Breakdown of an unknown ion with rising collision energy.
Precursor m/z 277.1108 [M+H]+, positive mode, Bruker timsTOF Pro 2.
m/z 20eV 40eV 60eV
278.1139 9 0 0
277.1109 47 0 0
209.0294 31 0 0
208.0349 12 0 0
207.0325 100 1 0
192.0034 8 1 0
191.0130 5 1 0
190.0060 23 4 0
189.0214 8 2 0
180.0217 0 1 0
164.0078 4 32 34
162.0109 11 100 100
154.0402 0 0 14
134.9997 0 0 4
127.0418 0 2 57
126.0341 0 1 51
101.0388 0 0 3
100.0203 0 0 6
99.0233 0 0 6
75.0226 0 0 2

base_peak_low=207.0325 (C10H8ClN2O+); base_peak_high=162.0109 (C9H5ClN+)
Question: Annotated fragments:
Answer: 207.0325 C10H8ClN2O+; 190.0060 C10H5ClNO+; 162.0109 C9H5ClN+; 127.0418 C9H5N+; 126.0341 C9H4N+
Question: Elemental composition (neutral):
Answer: C15H17ClN2O
Question: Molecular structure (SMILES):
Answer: CC(C)C(C)NC(=O)c1cc(Cl)c2ccccc2n1
